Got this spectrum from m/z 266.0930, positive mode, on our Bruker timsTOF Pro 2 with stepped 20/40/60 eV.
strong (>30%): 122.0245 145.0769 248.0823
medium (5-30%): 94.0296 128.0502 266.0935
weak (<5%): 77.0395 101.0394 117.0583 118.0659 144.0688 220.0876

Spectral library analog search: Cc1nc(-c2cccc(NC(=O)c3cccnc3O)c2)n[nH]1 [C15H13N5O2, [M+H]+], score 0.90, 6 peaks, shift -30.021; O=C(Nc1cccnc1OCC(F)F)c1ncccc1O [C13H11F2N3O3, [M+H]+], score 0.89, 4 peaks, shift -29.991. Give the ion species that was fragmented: [M+H]+. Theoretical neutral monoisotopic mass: 265.0851. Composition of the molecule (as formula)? C15H11N3O2. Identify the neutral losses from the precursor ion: H2O (water) to 248.0823. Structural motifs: amide, benzene ring, pyridine. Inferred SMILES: O=C(Nc1cccc2cccnc12)c1ccc(=O)[nH]c1.
